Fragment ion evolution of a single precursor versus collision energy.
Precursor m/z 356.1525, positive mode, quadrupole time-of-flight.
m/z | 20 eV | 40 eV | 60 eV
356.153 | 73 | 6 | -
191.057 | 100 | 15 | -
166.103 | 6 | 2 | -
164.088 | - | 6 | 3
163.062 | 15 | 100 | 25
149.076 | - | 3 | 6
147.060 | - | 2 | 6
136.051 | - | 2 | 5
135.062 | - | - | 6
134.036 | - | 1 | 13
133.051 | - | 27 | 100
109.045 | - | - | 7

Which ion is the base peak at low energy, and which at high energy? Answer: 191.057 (C8H7N4O2+) and 133.051 (C6H5N4+), respectively.
1. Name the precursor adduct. [M+H]+
2. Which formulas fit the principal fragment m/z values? 191.057 C8H7N4O2+; 133.051 C6H5N4+
3. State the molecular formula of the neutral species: C18H18FN5O2
4. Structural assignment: CC1c2c(F)cccc2CCN1C(=O)Cn1cnc2c(cnn2C)c1=O
